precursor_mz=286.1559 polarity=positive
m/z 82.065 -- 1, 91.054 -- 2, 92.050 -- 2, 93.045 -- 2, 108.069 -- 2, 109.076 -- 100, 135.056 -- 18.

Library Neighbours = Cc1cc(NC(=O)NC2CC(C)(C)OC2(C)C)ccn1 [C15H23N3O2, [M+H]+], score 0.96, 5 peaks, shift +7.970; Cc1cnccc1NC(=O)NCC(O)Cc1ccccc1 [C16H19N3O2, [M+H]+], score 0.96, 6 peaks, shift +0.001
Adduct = [M+H]+
Formula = C16H19N3O2
Precursor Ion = C16H20N3O2+
Smiles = Cc1cnccc1NC(=O)NC(CO)Cc1ccccc1
Instrument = Bruker timsTOF Pro 2
Collision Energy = 40 eV
Ccs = 171.3
